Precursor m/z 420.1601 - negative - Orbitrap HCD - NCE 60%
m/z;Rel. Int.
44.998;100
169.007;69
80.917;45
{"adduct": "[M+HCOO]-", "candidate_formulas": "C19H25N3O3S (+0.6 ppm), C17H27F2N3S2 (+1.2 ppm), C14H25F4N3O2S (+4.1 ppm); 43 CHNOPSFCl formulas within 5 ppm", "formula": "C19H25N3O3S", "precursor_ion": "C20H26N3O5S-", "fragments": "169.007 C6H5N2O2S-", "smiles": "C1CC(CNc2ccc(S(=O)(=O)N(C)C)cn2)(c2ccccc2)CCO1"}
